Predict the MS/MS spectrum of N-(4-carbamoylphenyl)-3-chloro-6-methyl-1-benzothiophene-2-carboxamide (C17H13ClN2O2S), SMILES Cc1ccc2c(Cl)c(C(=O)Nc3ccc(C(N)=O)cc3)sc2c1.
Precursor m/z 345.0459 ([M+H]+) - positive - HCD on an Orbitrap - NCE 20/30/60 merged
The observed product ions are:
tall: 208.9819, 345.0448. medium: 180.9869, 183.0025, 302.0396, 328.0186. short: 91.0538, 121.0280, 163.0497.
